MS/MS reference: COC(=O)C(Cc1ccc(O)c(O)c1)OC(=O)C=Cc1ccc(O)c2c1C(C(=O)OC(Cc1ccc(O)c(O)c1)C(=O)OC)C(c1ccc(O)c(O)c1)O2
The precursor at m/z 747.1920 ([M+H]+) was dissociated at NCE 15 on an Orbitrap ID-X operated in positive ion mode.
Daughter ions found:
|| Ion m/z || abundance ||
|| 135.044 || 46 ||
|| 153.055 || 70 ||
|| 195.065 || 999 ||
|| 295.060 || 348 ||
|| 295.095 || 29 ||
|| 297.077 || 30 ||
|| 323.055 || 850 ||
|| 341.066 || 47 ||
|| 393.059 || 28 ||
|| 425.086 || 54 ||
|| 507.128 || 177 ||
|| 535.123 || 562 ||
